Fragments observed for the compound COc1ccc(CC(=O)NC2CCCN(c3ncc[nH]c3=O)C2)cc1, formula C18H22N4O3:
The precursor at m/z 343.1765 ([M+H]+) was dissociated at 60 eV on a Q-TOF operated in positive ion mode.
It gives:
STRONG (> 30 %): 121.065 [C8H9O+], 124.051 [C5H6N3O+], 150.067 [C7H8N3O+] | MEDIUM (5–30 %): 69.045 [C3H5N2+], 77.039 [C6H5+], 78.046 [C6H6+], 84.081 [C5H10N+], 91.054 [C7H7+], 97.040 [C4H5N2O+], 112.051 [C4H6N3O+], 136.051 [C6H6N3O+], 178.098 [C9H12N3O+]
